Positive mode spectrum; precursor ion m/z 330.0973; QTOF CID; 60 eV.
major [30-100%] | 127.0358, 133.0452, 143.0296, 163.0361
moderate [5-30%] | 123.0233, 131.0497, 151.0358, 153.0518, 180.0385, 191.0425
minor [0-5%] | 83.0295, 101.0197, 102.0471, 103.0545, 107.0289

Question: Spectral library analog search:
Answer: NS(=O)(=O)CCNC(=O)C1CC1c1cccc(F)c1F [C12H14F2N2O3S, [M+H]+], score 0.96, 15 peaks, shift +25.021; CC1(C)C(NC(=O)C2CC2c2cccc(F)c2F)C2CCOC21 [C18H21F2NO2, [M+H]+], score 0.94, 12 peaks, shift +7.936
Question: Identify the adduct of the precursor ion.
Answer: [M+H]+
Question: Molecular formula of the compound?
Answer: C15H17F2NO3S
Question: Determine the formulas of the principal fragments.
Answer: 180.0385 C10H6F2O+, 163.0361 C10H5F2+, 153.0518 C9H7F2+, 151.0358 C9H5F2+, 143.0296 C10H4F+, 133.0452 C9H6F+, 127.0358 C7H5F2+
Question: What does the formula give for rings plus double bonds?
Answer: 7
Question: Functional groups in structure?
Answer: amide; sulfone; benzene ring; aryl fluoride
Question: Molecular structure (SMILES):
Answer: CC1(NC(=O)C2CC2c2cccc(F)c2F)CCS(=O)(=O)C1
